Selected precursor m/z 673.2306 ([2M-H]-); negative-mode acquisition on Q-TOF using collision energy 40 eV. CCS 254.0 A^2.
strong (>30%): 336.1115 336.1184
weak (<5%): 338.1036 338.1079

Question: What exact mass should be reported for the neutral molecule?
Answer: 337.1193
Question: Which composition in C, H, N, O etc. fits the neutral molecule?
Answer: C16H20ClN3O3
